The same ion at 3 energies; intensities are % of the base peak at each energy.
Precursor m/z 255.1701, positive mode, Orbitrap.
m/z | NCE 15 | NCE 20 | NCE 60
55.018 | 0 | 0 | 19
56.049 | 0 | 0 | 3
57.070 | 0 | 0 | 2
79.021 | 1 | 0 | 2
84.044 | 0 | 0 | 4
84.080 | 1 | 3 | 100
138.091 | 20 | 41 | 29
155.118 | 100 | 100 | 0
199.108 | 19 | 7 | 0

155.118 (C8H15N2O+) rules the low-energy spectrum, and 84.080 (C5H10N+) rules the high-energy one.
{"adduct": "[M+H]+", "fragments": "199.108 C9H15N2O3+, 155.118 C8H15N2O+, 138.091 C8H12NO+, 84.080 C5H10N+, 55.018 C3H3O+", "formula": "C13H22N2O3", "smiles": "C=CC(=O)N1CCCC(NC(=O)OC(C)(C)C)C1"}
